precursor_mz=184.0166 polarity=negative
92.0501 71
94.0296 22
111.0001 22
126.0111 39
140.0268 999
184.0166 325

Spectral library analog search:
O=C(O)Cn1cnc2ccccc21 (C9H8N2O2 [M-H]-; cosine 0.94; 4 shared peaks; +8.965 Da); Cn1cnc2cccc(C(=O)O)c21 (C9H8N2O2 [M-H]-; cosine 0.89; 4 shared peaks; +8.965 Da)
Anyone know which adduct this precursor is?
[M-H]-
Formula:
C8H8ClNO2
Annotated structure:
O=C(O)CNc1ccc(Cl)cc1
Which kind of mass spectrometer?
Orbitrap ID-X
Energy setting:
NCE 30%
